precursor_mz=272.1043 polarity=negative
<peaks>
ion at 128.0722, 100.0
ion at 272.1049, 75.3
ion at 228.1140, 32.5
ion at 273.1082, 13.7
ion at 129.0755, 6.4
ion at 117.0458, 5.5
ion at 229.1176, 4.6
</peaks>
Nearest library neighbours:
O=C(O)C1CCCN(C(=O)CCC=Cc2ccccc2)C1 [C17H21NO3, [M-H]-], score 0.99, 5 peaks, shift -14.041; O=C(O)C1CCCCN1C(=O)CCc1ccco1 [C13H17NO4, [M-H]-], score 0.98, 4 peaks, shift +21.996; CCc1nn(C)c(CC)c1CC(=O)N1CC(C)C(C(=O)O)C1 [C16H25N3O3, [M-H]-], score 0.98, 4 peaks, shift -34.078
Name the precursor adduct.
[M-H]-
What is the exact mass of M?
273.1113
Assigned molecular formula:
C14H15N3O3
Interpreted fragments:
228.1140 C13H14N3O-, 128.0722 C6H10NO2-, 117.0458 C7H5N2-
Top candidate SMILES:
O=C(O)C1CCCN(C(=O)c2c[nH]c3ncccc23)C1
Which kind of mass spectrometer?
Bruker timsTOF Pro 2
Which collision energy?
20 eV
CCS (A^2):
165.0
